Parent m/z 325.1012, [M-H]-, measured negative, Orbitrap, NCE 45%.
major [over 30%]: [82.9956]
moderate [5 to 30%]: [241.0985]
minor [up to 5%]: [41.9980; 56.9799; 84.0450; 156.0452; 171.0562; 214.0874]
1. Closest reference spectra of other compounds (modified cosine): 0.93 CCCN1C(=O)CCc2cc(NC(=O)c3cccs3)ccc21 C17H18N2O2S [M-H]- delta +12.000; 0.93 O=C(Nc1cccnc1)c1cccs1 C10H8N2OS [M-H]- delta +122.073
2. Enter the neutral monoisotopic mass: 326.1089
3. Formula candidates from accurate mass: C15H22ClF3S (+0.6 ppm), C10H22N4O4S2 (+0.7 ppm), C18H18N2O2S (-1.3 ppm), C11H20F5O3P (+4.5 ppm); 33 CHNOPSFCl formulas within 5 ppm
4. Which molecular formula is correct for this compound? C18H18N2O2S
5. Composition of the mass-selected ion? C18H17N2O2S-
6. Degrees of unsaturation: 11
7. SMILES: C(=O)(C1CC1)N1CCc2ccc(NC(=O)c3cccs3)cc2C1
